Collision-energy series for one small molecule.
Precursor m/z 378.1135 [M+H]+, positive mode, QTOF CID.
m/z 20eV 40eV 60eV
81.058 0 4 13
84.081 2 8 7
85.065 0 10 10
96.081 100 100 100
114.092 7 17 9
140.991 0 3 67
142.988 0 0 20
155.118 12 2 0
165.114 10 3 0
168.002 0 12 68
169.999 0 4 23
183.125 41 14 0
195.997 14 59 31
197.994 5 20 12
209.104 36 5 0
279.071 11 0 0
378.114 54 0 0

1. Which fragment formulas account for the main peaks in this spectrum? 279.071 C14H13ClFN2O+, 209.104 C9H13N4O2+, 195.997 C9H4ClFNO+, 168.002 C8H4ClFN+, 114.092 C6H12NO+, 96.081 C6H10N+, 85.065 C5H9O+
2. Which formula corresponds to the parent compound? C17H17ClFN5O2
3. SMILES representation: O=C(c1[nH]c2ccc(F)cc2c1Cl)N1CCCC(O)(Cn2ccnn2)C1
